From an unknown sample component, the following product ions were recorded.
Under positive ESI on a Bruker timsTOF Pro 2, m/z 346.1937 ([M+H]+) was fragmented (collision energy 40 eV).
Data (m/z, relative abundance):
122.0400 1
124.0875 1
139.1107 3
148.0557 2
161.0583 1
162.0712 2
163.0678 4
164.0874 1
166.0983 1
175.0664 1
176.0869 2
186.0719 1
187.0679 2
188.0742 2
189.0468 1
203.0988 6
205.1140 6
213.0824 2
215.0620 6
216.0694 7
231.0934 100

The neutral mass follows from [M+H]+ as 346.1937 - 1.0073 = 345.1864 Da.
Of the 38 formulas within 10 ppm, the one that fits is C19H24FN3O2 (+3.4 ppm, RDBE 9).
What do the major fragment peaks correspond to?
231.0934 C13H12FN2O+, loss of C6H13NO
216.0694 C12H9FN2O+, loss of C7H16NO
215.0620 C12H8FN2O+, loss of C7H17NO
205.1140 C12H14FN2+, loss of C7H11NO2
203.0988 C12H12FN2+, loss of C7H13NO2
163.0678 C9H8FN2+, loss of C10H17NO2
Which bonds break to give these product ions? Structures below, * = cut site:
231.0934 *C(=O)c1cnn(-c2ccc(F)cc2)c1C(C)C
205.1140 *c1cnn(-c2ccc(F)cc2)c1C(C)C
203.0988 *c1cnn(-c2ccc(F)cc2)c1C(C)C
163.0678 *c1cnn(-c2ccc(F)cc2)c1*
The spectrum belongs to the C19H24FN3O2 compound c1(C(C)C)c(C(=O)NCC2CCCOC2)cnn1-c1ccc(F)cc1.
